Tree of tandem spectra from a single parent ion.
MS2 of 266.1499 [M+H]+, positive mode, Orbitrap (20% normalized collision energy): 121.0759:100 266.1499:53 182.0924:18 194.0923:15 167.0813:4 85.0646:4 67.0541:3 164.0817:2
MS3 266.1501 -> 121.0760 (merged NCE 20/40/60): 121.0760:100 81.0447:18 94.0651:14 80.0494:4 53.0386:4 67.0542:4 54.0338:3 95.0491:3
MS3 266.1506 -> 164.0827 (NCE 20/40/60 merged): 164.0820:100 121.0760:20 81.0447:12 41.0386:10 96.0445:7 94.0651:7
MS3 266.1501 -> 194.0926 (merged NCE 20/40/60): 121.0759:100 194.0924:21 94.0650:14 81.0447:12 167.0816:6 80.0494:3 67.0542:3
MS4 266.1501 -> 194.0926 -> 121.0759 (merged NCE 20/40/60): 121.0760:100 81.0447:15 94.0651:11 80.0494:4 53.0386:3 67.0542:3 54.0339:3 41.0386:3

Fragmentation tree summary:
C13H20N3O3+ -(C6H11NO3)-> C7H9N2+
C13H20N3O3+ -(C5H10O2)-> C8H10N3O+
C13H20N3O3+ -(C4H8O)-> C9H12N3O2+ -(C2H3NO2)-> C7H9N2+
Top-ranked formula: C13H19N3O3
Putative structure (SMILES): O=C(NOC1CCOCC1)C1CCCc2ccnn21
